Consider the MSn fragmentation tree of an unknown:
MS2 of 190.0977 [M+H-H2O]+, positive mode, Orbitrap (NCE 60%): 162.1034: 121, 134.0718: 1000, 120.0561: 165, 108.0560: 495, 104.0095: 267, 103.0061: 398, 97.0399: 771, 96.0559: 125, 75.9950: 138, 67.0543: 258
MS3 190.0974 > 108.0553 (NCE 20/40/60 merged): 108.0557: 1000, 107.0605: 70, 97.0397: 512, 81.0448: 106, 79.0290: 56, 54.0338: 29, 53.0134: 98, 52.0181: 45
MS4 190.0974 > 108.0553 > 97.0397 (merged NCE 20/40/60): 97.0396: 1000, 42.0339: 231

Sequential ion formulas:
C10H12N3O+ -(C5H6O)-> C5H6N3+
What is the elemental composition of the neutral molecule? C10H13N3O2. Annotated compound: 1-(pyrimidin-2-yl)piperidine-3-carboxylic acid. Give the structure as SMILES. O=C(O)C1CCCN(c2ncccn2)C1.
